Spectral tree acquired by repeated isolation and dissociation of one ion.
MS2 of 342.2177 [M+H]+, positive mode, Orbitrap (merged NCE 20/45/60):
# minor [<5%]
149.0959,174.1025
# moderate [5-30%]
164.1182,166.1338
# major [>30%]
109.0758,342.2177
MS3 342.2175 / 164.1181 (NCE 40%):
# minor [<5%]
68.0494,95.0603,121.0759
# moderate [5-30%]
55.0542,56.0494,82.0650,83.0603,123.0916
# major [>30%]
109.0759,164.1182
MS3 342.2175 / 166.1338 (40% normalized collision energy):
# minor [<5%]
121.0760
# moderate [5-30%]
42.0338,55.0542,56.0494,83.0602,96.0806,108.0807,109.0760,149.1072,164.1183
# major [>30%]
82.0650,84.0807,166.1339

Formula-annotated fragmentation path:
C20H28N3O2+, minus C11H14O2 gives C9H14N3+
C20H28N3O2+, minus C11H12O2 gives C9H16N3+
Chemical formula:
C20H27N3O2
Connectivity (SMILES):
Cn1cncc1C1CCN(C(=O)COc2ccc(C(C)C)cc2)CC1
